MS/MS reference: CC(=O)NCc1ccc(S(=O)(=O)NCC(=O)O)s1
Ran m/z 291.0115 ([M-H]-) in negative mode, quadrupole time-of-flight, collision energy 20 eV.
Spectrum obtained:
STRONG, > 30 % at m/z 154.034 [C7H8NOS-] / 217.995 [C7H8NO3S2-] / 291.013 [C9H11N2O5S2-].
MEDIUM, 5–30 % at m/z 233.008.
WEAK, ≤ 5 % at m/z 74.025 [C2H4NO2-].
CCS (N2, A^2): 153.5
